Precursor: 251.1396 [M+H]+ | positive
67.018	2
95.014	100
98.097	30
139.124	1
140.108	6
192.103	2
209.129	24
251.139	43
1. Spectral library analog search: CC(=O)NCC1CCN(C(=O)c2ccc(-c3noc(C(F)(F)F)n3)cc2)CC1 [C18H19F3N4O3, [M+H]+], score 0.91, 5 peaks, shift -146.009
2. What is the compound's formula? C13H18N2O3
3. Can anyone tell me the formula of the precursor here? C13H19N2O3+
4. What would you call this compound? N-[(1-acetylpiperidin-4-yl)methyl]furan-3-carboxamide
5. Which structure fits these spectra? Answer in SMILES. CC(=O)N1CCC(CNC(=O)c2ccoc2)CC1
6. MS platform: Bruker timsTOF Pro 2
7. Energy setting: stepped 20/40/60 eV
8. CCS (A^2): 153.8
